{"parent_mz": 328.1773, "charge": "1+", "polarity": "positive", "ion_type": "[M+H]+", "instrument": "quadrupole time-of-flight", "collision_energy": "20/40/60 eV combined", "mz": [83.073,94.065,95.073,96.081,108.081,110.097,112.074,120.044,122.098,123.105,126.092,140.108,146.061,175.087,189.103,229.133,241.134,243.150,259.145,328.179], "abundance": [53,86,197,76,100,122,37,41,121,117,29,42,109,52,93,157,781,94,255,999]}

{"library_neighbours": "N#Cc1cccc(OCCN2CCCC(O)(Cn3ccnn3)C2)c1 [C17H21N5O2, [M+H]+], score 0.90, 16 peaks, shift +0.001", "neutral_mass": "327.1695", "candidate_formulas": "C14H30FNO2S2 (-0.5 ppm), C17H21N5O2 (+1.5 ppm), C11H23F2N5O4 (-5.5 ppm), C14H27F2NO3S (+6.3 ppm), C15H31Cl2NO2 (-9.7 ppm); 30 CHNOPSFCl formulas within 10 ppm", "formula": "C17H21N5O2", "precursor_ion": "C17H22N5O2+", "fragments": "259.145 C15H19N2O2+; 241.134 C15H17N2O+; 229.133 C14H17N2O+; 110.097 C7H12N+; 95.073 C6H9N+", "smiles": "N#Cc1ccccc1OCCN1CCCC(O)(Cn2ccnn2)C1"}
